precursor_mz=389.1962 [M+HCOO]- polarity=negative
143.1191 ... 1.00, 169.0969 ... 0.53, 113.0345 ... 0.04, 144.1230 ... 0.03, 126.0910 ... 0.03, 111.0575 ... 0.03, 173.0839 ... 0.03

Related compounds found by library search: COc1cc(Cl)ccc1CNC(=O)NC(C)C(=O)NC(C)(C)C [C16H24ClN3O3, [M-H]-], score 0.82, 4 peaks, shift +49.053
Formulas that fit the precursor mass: C14H25FN6O3 (+2.3 ppm), C13H30ClFN4O3 (-3.0 ppm), C17H24N6O2 (+5.6 ppm); 34 CHNOPSFCl formulas within 10 ppm
Which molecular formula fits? C17H24N6O2
Identify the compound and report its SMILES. CC(NC(=O)Nc1cnn(Cc2ccccn2)c1)C(=O)NC(C)(C)C
Which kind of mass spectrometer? Bruker timsTOF Pro 2
Energy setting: 40 eV
CCS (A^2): 201.8
